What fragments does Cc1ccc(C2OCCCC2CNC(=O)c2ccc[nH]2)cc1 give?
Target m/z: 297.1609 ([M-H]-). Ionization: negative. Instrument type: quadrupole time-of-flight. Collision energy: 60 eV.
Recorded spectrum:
66.036 100
109.040 8
91.031 8
83.051 3
119.051 3
